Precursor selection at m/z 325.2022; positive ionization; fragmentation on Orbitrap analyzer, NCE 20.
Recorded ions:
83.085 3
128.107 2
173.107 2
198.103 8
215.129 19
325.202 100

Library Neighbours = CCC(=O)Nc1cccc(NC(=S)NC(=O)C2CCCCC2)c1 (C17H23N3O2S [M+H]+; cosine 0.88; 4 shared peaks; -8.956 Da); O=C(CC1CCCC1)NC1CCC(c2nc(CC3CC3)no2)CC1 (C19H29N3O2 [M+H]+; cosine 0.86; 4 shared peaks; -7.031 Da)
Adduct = [M+H]+
Neutral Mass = 324.1950
Formula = C19H24N4O
Fragments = 215.129 C12H15N4+, 198.103 C12H12N3+, 83.085 C6H11+
Smiles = Cc1nn(-c2ccccc2)c(C)c1C=NNC(=O)C1CCCCC1
